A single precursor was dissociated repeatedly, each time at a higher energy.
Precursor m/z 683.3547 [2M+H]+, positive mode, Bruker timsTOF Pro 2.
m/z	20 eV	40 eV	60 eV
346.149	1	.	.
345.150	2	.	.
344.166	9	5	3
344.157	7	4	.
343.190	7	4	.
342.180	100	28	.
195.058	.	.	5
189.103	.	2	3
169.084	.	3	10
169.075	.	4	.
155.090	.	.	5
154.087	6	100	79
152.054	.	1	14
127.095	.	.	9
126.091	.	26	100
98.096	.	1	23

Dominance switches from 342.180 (C19H24N3O3+) to 126.091 (C7H12NO+) across the collision energy range.
Q: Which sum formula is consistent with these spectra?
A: C19H23N3O3
Q: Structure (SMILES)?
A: C1CCC(=O)N(CC(=O)Nc2ccc(-c3nc(C)c(C)o3)cc2)CC1
